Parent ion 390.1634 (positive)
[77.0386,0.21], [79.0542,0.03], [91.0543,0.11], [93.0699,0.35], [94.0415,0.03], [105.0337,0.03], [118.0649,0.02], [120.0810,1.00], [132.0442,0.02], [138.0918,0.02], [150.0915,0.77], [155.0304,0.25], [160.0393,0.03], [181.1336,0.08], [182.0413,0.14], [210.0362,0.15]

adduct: [M+H]+
neutral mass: 389.1551
formula: C20H21F2N3O3
fragments: 210.0362 C10H6F2NO2+, 182.0413 C9H6F2NO+, 150.0915 C9H12NO+, 120.0810 C8H10N+, 77.0386 C6H5+
diagnostic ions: 77.0386 = phenyl
rdbe: 11
smiles: FC(F)Oc1cccc2[nH]c(C(=O)N(C)Cc3ncc(C)c(OC)c3C)cc12
instrument: Bruker timsTOF Pro 2
collision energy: 60 eV
ccs: 196.9
